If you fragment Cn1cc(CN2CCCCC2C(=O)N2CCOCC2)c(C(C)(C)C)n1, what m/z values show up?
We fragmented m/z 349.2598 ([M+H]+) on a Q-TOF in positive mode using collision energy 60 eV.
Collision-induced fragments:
68.0499 3 C4H6N+
82.0656 4 C5H8N+
94.0659 3 C6H8N+
95.0612 7 C5H7N2+
97.0766 59 C5H9N2+
108.0818 2 C7H10N+
109.0768 100 C6H9N2+
121.0766 5 C7H9N2+
123.0923 14 C7H11N2+
135.0927 5 C8H11N2+
136.1000 7 C8H12N2+
151.1239 63 C9H15N2+
